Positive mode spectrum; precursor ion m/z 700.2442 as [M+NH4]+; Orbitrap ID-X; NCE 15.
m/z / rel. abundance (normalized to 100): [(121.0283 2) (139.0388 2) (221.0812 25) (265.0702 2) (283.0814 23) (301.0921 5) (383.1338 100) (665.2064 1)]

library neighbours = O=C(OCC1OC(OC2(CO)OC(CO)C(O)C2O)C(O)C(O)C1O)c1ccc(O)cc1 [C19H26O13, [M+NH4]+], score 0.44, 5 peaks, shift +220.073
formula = C31H38O17
fragments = 383.1338 C18H23O9+; 283.0814 C13H15O7+; 221.0812 C12H13O4+
smiles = COc1cc(C=CC(=O)OC2C(O)C(CO)OC2(CO)OC2OC(COC(=O)c3ccc(O)cc3)C(O)C(O)C2O)cc(OC)c1OC
name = Tenuifoliside A
main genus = Polygala
